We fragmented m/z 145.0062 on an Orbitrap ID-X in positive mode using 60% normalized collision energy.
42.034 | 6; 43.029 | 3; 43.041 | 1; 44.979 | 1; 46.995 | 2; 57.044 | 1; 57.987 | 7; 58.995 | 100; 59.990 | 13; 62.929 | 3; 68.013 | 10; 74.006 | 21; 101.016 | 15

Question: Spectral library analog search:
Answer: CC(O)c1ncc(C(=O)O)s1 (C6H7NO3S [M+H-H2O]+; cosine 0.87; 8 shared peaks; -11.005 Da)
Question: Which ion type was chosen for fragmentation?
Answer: [M+H]+
Question: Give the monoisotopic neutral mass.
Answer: 143.9993
Question: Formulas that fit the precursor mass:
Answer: C3H6ClFO3 (-0.2 ppm), C4H4N2O2S (-3.0 ppm)
Question: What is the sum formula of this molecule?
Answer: C4H4N2O2S
Question: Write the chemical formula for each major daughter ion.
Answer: 101.016 C3H5N2S+
